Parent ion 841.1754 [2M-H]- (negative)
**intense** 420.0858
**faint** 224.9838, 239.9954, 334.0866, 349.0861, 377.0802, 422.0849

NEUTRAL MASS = 421.0919
FORMULA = C16H18F3N3O5S
INSTRUMENT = Bruker timsTOF Pro 2
COLLISION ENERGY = 60 eV
CCS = 262.7
